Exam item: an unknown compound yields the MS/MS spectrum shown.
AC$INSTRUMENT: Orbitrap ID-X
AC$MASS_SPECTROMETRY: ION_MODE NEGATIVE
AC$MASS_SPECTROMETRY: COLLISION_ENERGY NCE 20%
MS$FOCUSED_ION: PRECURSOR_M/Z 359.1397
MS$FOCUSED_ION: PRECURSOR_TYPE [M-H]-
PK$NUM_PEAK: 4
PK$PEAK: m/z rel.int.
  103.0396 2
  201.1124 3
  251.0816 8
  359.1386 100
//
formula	C22H20N2O3
smiles	COc1ccccc1C(=O)Nc1cccc(NC(=O)c2cccc(C)c2)c1
